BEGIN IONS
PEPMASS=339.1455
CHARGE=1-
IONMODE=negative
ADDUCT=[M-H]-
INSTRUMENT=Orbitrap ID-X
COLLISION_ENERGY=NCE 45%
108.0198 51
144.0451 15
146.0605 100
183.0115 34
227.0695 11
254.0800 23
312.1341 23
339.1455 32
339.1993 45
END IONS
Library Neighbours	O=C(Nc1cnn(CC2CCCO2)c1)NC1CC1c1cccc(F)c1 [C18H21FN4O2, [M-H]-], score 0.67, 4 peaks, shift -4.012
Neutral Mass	340.1535
Candidate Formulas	C18H20N4O3 (-2.2 ppm), C15H26F2O4S (+2.3 ppm), C12H25ClN4O5 (+4.2 ppm); 28 CHNOPSFCl formulas within 5 ppm
Formula	C18H20N4O3
Precursor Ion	C18H19N4O3-
Fragments	312.1341 C17H18N3O3-, 146.0605 C9H8NO-, 144.0451 C9H6NO-, 108.0198 C4H2N3O-
Neutral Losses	CHN (hydrogen cyanide) to 312.1341
Smiles	O=C1CCc2cc(C(=O)Nc3cnn(CC4CCCO4)c3)ccc2N1
